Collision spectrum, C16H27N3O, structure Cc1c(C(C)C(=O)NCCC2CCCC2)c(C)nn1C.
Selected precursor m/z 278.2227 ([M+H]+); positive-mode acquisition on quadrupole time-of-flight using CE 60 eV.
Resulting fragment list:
> 137.1081: 100 <C8H13N2+>
> 82.0652: 59 <C5H8N+>
> 122.0844: 18 <C7H10N2+>
> 123.0919: 17 <C7H11N2+>
> 81.0576: 17 <C5H7N+>
> 80.0499: 14 <C5H6N+>
> 121.0767: 12 <C7H9N2+>
> 109.0763: 10 <C6H9N2+>
> 111.0921: 10 <C6H11N2+>
> 96.0809: 9 <C6H10N+>
> 94.0651: 7 <C6H8N+>
> 67.0417: 5 <C4H5N+>
> 95.0605: 5 <C5H7N2+>
> 107.0612: 5 <C6H7N2+>
> 77.0382: 4
> 79.0548: 4 <C6H7+>
> 108.0812: 4 <C7H10N+>
> 95.0727: 3 <C6H9N+>
> 68.0497: 3 <C4H6N+>
> 97.0769: 2 <C5H9N2+>
